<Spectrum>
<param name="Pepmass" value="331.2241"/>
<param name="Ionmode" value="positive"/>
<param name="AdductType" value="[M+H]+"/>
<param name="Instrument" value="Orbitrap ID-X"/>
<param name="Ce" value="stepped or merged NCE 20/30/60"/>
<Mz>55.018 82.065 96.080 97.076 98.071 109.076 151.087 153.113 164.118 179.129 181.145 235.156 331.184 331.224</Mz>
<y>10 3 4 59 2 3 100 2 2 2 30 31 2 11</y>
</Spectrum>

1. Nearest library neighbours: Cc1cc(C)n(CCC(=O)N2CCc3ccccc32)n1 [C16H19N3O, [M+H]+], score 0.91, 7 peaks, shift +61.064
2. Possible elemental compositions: C17H26N6O (0.0 ppm), C14H27FN6O2 (-3.4 ppm), C12H26F4N6 (+4.0 ppm), C15H31N4O2P (-5.0 ppm); 10 CHNOPSFCl formulas within 5 ppm
3. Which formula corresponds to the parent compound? C17H26N6O
4. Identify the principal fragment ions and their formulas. 235.156 C12H19N4O+; 181.145 C9H17N4+; 151.087 C8H11N2O+; 97.076 C5H9N2+; 96.080 C6H10N+; 55.018 C3H3O+
5. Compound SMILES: CCn1cnnc1C1CCN(C(=O)CCn2nc(C)cc2C)CC1
6. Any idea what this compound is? 3-(3,5-DIMETHYL-1H-PYRAZOL-1-YL)-1-[4-(4-ETHYL-4H-1,2,4-TRIAZOL-3-YL)PIPERIDIN-1-YL]PROPAN-1-ONE
